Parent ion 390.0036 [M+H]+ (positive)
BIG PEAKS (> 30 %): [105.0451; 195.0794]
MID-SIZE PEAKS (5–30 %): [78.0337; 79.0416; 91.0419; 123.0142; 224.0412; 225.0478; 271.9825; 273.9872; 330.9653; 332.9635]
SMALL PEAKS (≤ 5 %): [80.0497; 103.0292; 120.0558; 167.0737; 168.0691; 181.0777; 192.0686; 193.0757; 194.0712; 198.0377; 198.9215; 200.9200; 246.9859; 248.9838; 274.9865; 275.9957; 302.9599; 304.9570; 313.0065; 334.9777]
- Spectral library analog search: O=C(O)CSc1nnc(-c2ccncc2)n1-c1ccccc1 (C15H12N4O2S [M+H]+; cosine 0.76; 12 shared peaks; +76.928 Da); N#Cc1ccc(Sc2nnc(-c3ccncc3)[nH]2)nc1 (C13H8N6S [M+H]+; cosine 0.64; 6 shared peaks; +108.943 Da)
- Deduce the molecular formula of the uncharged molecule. C15H12BrN5OS
- Give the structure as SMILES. NC(=O)CSc1nnc(-c2ccncc2)n1-c1ccc(Br)cc1
- Compound: 2-{[4-(4-bromophenyl)-5-(pyridin-4-yl)-4H-1,2,4-triazol-3-yl]sulfanyl}acetamide
- MS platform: Bruker timsTOF Pro 2
- Collision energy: 60 eV
- Collision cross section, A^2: 186.9
